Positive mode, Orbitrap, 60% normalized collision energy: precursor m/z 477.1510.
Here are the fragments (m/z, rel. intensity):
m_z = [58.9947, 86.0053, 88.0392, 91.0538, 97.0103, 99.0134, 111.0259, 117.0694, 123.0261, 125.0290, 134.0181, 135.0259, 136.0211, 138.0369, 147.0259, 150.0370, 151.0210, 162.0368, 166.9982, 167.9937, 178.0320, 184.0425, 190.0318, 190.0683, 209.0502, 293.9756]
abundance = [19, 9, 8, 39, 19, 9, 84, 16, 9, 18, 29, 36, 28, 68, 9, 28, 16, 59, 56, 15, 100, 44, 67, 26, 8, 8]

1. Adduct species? [M+H]+
2. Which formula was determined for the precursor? C23H29N2O5S2+
3. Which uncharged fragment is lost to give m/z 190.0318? C13H21NO4S
4. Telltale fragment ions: 91.0538 = benzyl/tropylium
5. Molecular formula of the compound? C23H28N2O5S2
6. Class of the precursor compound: Carboxylic acids and derivatives / Amino acids, peptides, and analogues
7. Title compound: Temocapril
8. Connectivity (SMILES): CCOC(=O)C(CCc1ccccc1)NC1CSC(c2cccs2)CN(CC(=O)O)C1=O
